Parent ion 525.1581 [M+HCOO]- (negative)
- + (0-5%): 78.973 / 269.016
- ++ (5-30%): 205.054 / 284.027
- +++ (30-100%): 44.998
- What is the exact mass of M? 480.1598
- State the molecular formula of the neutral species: C22H29ClN4O4S
- Peak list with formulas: 284.027 C11H11ClN3O2S-, 269.016 C11H10ClN2O2S-, 205.054 C11H10ClN2-
- Assigned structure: Cc1nn(-c2ccc(Cl)cc2)c(C)c1S(=O)(=O)N1CCC(C(=O)NCC2CCCO2)CC1
- Annotated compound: 1-{[1-(4-CHLOROPHENYL)-3,5-DIMETHYL-1H-PYRAZOL-4-YL]SULFONYL}-N-[(OXOLAN-2-YL)METHYL]PIPERIDINE-4-CARBOXAMIDE
- Which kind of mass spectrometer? Orbitrap ID-X
- Which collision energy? 60% (normalized)
